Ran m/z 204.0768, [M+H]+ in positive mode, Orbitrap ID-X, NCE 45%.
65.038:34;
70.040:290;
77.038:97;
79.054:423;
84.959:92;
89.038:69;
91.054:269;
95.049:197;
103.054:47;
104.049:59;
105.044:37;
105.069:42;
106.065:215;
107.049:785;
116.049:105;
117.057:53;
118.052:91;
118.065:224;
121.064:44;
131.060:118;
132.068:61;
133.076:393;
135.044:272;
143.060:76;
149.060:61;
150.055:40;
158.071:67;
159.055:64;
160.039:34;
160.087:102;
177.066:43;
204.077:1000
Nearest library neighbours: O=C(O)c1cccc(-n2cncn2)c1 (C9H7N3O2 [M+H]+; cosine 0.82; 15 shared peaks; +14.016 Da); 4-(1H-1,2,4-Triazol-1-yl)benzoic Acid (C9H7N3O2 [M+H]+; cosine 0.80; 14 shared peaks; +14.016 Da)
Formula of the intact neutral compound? C10H9N3O2
Main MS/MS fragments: 107.049 C7H7O+, 79.054 C6H7+, 70.040 C2H4N3+
Hallmark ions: 77.038 = phenyl
Substructures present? carboxylic acid, benzene ring
SMILES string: Cc1cc(C(=O)O)ccc1-n1cncn1
